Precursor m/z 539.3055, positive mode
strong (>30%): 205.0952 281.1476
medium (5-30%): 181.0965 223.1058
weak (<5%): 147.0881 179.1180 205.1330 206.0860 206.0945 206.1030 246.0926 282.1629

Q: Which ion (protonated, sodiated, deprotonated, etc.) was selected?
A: [2M+Na]+
Q: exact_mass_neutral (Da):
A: 258.1580
Q: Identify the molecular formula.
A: C12H22N2O4
Q: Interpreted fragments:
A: 281.1476 C12H22N2NaO4+, 223.1058 C9H16N2NaO3+, 205.0952 C9H14N2NaO2+, 181.0965 C9H13N2O2+
Q: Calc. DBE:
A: 3
Q: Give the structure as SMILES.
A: COCC1(C(N)=O)CCCN1C(=O)CC(C)(C)O
Q: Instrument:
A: Bruker timsTOF Pro 2
Q: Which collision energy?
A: 60 eV
Q: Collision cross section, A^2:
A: 223.5
